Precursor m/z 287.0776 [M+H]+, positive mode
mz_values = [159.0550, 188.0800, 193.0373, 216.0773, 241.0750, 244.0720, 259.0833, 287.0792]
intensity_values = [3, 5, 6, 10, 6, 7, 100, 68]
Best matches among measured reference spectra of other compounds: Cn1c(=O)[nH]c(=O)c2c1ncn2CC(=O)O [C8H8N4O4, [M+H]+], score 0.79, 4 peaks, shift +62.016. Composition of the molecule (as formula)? C13H10N4O4. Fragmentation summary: 259.0833 C12H11N4O3+, 241.0750 C12H9N4O2+, 193.0373 C7H5N4O3+. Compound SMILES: c1ccoc1C=Cc1nc2c(=O)[nH]c(=O)n(C)c2nc1O. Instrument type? Bruker timsTOF Pro 2. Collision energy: 20 eV. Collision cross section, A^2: 231.0.
